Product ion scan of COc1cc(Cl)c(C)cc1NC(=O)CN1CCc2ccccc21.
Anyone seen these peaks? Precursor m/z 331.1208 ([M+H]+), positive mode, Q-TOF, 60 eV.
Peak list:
S [>30%]: 117.0577; 132.0812
M [5-30%]: 77.0388; 79.0543; 105.0701; 115.0545; 130.0655; 131.0727
